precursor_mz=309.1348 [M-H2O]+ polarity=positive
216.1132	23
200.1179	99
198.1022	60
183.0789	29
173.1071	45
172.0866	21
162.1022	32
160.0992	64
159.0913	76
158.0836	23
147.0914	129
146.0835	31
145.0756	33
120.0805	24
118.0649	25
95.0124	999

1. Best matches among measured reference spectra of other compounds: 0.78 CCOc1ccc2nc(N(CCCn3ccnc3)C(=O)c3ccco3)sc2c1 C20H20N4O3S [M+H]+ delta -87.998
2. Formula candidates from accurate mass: C13H22N5O3P (-0.3 ppm), C19H21NO4 (-3.5 ppm), C17H20F3NO2 (+4.0 ppm), C15H17N7O2 (+4.7 ppm); 20 CHNOPSFCl formulas within 5 ppm
3. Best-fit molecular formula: C19H21NO4
4. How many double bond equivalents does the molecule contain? 10
5. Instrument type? Orbitrap ID-X
6. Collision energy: NCE 60
